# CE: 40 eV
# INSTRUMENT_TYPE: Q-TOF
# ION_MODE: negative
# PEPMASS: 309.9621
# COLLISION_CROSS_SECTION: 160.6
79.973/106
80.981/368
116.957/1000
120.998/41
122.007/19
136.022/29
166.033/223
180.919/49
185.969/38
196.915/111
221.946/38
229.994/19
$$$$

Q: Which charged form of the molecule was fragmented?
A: [M-H]-
Q: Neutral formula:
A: C9H10ClNO5S2
Q: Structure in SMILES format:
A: O=C(O)C1COCCN1S(=O)(=O)c1ccc(Cl)s1
